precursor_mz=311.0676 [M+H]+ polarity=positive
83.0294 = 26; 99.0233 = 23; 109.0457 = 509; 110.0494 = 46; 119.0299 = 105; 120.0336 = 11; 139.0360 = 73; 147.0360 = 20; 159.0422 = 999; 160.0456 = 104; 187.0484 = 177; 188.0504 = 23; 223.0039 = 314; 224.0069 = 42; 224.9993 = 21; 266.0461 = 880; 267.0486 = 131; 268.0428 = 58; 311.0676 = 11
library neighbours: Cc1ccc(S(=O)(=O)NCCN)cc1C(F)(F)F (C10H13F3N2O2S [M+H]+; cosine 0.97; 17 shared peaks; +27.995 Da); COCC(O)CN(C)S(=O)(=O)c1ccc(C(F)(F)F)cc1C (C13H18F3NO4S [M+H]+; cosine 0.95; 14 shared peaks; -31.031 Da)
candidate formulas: C11H13F3N2O3S (+1.4 ppm), C9H16ClN4O4P (+1.8 ppm), C7H16ClFN2O8 (+7.7 ppm); 78 CHNOPSFCl formulas within 10 ppm
formula: C11H13F3N2O3S
precursor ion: C11H14F3N2O3S+
groups: amide, sulfonamide, benzene ring, trifluoromethyl
smiles: Cc1ccc(S(=O)(=O)N(C)CC(N)=O)cc1C(F)(F)F
instrument: Bruker timsTOF Pro 2
collision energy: 20/40/60 eV combined
ccs: 165.0
